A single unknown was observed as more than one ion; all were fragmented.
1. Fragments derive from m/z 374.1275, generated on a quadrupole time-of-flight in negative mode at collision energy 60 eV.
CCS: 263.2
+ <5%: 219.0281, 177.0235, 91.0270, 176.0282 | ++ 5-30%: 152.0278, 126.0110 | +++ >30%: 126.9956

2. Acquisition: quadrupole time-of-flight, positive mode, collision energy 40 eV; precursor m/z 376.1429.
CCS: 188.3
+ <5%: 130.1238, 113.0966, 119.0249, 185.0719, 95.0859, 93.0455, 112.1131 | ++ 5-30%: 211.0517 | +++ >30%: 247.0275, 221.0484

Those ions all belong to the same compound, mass 375.1348 from 374.1275 as [M-H]-; 375.1356 from 376.1429 as [M+H]+.
FORMULA	C19H22ClN3O3
FRAGMENTS	from the [M+H]+ precursor, 247.0275 C12H8ClN2O2+; 221.0484 C11H10ClN2O+; 130.1238 C7H16NO+
NAME	N-[2-(2-chlorophenoxy)pyridin-4-yl]-2-ethyl-2-(hydroxymethyl)pyrrolidine-1-carboxamide
SMILES	c1cccc(Cl)c1Oc1cc(NC(=O)N2CCCC2(CC)CO)ccn1
